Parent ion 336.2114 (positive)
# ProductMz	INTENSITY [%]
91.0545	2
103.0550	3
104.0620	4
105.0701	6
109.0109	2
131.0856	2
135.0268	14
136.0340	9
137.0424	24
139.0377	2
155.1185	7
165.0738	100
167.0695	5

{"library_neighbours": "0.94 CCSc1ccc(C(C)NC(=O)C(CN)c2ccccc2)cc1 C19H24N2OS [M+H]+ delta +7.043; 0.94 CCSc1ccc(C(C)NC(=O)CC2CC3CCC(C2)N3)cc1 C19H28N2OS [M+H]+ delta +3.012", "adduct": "[M+H]+", "candidate_formulas": "C18H29N3OS (+3.0 ppm), C16H31FNO3P (+4.7 ppm), C20H27F2NO (-5.8 ppm), C11H26FN9S (+7.6 ppm), C19H30NO2P (+8.1 ppm); 21 CHNOPSFCl formulas within 10 ppm", "formula": "C18H29N3OS", "fragments": "165.0738 C10H13S+, 137.0424 C8H9S+, 135.0268 C8H7S+", "smiles": "CCSc1ccc(C(C)NC(=O)N2CCC(CN(C)C)C2)cc1", "instrument": "Bruker timsTOF Pro 2", "collision_energy": "40 eV", "ccs": "181.2"}
